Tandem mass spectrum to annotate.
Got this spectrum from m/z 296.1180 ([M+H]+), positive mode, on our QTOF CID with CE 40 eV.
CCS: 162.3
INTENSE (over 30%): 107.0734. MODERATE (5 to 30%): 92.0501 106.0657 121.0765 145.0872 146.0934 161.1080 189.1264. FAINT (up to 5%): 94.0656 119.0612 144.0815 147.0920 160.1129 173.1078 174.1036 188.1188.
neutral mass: 295.1103
precursor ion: C12H18N5O2S+
fragments: 107.0734 C7H9N+, 106.0657 C7H8N+, 94.0656 C6H8N+, 92.0501 C6H6N+
formula: C12H17N5O2S
rdbe: 7
groups: pyridine
smiles: c1ccc(C)c(Cn2nnc(C(C)(C)S(C)(=O)=O)n2)n1
